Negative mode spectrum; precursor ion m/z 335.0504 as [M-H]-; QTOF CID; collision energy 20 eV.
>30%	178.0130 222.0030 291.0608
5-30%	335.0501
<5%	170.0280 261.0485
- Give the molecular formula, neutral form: C15H13FN2O4S
- Suggested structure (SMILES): O=C(O)C1COCCN1C(=O)c1csc(-c2ccc(F)cc2)n1
- Record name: 4-[2-(4-fluorophenyl)-1,3-thiazole-4-carbonyl]morpholine-3-carboxylic acid
